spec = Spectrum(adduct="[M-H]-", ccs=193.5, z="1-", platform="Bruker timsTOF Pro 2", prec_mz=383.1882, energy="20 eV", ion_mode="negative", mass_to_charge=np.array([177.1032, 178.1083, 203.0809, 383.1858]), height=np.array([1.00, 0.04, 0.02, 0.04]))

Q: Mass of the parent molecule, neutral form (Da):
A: 384.1962
Q: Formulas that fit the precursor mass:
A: C21H25FN4O2 (-1.8 ppm), C19H30FN2O3P (-6.1 ppm), C16H25FN6O4 (+8.7 ppm); 67 CHNOPSFCl formulas within 10 ppm
Q: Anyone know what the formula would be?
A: C21H25FN4O2
Q: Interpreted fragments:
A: 177.1032 C10H13N2O-
Q: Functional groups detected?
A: amide, aniline nitrogen, urea, benzene ring, pyrrolidine, aryl fluoride
Q: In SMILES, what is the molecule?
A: CC(NC(=O)NC1CCN(c2ccccc2F)C1)C(=O)NCc1ccccc1
Q: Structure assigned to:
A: N-benzyl-2-({[1-(2-fluorophenyl)pyrrolidin-3-yl]carbamoyl}amino)propanamide
